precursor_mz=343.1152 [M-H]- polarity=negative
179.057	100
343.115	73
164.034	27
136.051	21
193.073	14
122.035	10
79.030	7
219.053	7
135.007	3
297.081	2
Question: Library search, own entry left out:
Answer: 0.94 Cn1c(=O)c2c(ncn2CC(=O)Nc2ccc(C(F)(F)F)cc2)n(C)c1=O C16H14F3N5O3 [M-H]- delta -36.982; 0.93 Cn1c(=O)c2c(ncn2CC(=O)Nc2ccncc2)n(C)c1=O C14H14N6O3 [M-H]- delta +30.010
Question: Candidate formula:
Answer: C15H16N6O4
Question: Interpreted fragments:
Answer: 219.053 C9H7N4O3-, 193.073 C8H9N4O2-, 179.057 C7H7N4O2-, 79.030 C4H3N2-
Question: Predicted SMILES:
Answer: COc1cccc(NC(=O)Cn2cnc3c2c(=O)n(C)c(=O)n3C)n1
Question: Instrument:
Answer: Bruker timsTOF Pro 2
Question: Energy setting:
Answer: 20/40/60 eV combined
Question: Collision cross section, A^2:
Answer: 194.8
